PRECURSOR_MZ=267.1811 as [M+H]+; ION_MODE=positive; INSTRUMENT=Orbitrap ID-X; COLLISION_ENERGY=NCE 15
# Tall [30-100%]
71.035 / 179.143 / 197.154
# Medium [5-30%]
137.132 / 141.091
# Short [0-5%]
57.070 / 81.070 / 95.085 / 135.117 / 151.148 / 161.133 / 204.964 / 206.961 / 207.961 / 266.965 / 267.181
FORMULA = C13H22N4O2
SMILES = CC(C)(C)C1CCC(CC(=O)O)(n2cnnn2)CC1
